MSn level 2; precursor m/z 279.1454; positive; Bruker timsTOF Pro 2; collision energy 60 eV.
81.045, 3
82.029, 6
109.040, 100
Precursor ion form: [M+H]+. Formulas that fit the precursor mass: C13H18N4O3 (+0.8 ppm), C11H20F2N4S (+1.6 ppm), C13H26O2S2 (+2.5 ppm), C10H19FN4O4 (-3.3 ppm), C11H15FN8 (-8.1 ppm); 13 CHNOPSFCl formulas within 10 ppm. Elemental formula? C13H18N4O3. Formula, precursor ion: C13H19N4O3+. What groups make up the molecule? amide, imide, pyrazole. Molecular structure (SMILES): CCCN(C(=O)c1cnn(C)c1)C1CC(=O)N(C)C1=O.
